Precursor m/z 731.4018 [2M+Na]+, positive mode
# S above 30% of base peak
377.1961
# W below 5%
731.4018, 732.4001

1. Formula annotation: C20H26N4O2
2. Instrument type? Bruker timsTOF Pro 2
3. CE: 20 eV
4. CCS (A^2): 276.5
